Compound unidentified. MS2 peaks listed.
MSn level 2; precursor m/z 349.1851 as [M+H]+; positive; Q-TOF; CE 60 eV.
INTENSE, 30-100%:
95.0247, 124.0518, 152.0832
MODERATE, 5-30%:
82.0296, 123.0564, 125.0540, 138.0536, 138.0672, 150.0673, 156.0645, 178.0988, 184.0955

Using [M+H]+, the arithmetic 349.1851 - 1.0073 gives 348.1778 Da for M.
Mass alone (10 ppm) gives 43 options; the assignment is C15H23F3N4O2, error +1.5 ppm, RDBE 5.
The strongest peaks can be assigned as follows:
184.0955 C7H13F3NO+, loss of C8H11N3O
156.0645 C5H9F3NO+, loss of C10H15N3O
138.0536 C5H7F3N+, loss of C10H17N3O2
The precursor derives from 3-[4-(4-ethoxypyrimidin-2-yl)-1,4-diazepan-1-yl]-1,1,1-trifluoro-2-methylpropan-2-ol (C15H23F3N4O2), SMILES CCOc1ccnc(N2CCCN(CC(C)(O)C(F)(F)F)CC2)n1.
